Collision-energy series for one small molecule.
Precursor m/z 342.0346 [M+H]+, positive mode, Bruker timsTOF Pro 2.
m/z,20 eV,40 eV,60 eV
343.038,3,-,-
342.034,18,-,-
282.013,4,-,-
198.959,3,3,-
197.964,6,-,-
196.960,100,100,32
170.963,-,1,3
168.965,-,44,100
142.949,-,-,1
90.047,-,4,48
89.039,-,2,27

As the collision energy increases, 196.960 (C8H6BrO+) gives way to 168.965 (C7H6Br+) as the dominant ion.
{"formula": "C14H16BrNO4", "name": "methyl 4-(4-bromo-3-methylbenzoyl)morpholine-2-carboxylate", "smiles": "COC(=O)C1CN(C(=O)c2ccc(Br)c(C)c2)CCO1"}
